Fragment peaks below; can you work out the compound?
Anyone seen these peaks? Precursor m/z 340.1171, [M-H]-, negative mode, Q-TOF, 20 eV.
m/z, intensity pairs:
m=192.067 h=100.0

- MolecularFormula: C19H19NO5
- Double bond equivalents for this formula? 11
- Candidate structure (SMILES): O=C(NCC(C(=O)O)c1ccccc1)c1ccc2c(c1)OCCCO2
